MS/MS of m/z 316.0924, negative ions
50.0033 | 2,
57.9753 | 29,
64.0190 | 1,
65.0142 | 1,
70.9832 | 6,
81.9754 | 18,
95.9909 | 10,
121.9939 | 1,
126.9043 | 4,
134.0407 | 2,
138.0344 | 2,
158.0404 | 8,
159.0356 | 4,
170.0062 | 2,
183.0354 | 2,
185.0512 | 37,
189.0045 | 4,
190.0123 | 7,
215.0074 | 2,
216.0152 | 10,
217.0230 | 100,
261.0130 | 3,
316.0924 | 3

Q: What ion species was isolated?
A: [M-H]-
Q: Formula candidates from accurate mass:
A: C16H16FN3OS (-0.4 ppm), C9H16N7O4P (-1.5 ppm), C10H19Cl2F2N5 (+3.5 ppm), C15H15N3O5 (-4.7 ppm); 27 CHNOPSFCl formulas within 5 ppm
Q: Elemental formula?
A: C16H16FN3OS
Q: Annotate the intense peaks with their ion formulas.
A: 217.0230 C11H6FN2S-, 216.0152 C11H5FN2S-
Q: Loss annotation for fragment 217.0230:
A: C5H9NO
Q: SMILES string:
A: CC(C)(C)NC(=O)c1csc2nc(-c3ccc(F)cc3)cn12
Q: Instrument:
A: Orbitrap ID-X, MSn scans merged into one pseudo-MS2
Q: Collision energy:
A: stepped or merged NCE 20/30/40/60
